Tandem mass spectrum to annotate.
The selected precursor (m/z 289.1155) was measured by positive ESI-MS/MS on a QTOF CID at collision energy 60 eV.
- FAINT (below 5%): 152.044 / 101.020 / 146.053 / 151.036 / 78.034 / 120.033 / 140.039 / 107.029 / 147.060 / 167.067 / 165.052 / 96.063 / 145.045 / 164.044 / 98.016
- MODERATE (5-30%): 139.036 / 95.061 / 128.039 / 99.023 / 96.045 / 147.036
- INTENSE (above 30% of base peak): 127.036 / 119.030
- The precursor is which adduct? [M+H]+
- Theoretical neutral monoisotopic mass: 288.1074
- Best-matching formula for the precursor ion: C16H15F2N2O+
- Which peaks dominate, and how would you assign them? 139.036 C8H5F2+, 127.036 C7H5F2+, 95.061 C5H7N2+
- Calculated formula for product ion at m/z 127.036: C7H5F2+
- What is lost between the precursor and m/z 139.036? C8H10N2O
- Empirical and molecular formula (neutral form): C16H14F2N2O
- What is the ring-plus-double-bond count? 10
- Notes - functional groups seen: amide, benzene ring, pyridine, aryl fluoride
- Structural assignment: O=C(Nc1ccncc1)C1(c2ccc(F)cc2F)CCC1
